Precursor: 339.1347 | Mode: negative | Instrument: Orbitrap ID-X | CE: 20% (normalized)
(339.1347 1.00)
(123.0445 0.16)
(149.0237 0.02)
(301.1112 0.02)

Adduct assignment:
[M-H]-
Deduce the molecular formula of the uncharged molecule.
C19H20N2O4
Determine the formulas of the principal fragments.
123.0445 C7H7O2-
Predicted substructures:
amide, benzene ring, pyrrolidine
Putative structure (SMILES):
Cc1cc(=O)oc(C)c1C(=O)Nc1ccccc1C(=O)N1CCCC1
